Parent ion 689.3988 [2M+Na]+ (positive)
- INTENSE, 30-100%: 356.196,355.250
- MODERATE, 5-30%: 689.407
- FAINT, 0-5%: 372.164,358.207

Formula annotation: C18H27N3O3
Which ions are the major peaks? 356.196 C18H27N3NaO3+
MS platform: Bruker timsTOF Pro 2
Which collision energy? 20 eV
CCS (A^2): 264.9
